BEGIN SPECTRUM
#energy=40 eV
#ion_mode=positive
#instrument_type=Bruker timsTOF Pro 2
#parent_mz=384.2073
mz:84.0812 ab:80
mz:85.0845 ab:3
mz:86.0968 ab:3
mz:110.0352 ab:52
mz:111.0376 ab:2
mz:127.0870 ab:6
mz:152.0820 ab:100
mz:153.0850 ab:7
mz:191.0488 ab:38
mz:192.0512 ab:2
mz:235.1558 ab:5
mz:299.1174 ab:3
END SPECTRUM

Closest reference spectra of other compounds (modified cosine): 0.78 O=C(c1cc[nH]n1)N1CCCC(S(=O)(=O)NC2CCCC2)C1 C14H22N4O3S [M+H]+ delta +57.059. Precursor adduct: [M+H]+. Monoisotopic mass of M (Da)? 383.1991. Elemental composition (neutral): C17H29N5O3S. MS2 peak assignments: 191.0488 C6H11N2O3S+, 152.0820 C7H10N3O+, 127.0870 C6H11N2O+, 110.0352 C4H4N3O+, 84.0812 C5H10N+. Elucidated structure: C1C(S(=O)(=O)NC2CCCC2)CCCN1C(=O)Nc1cnn(CCC)c1.
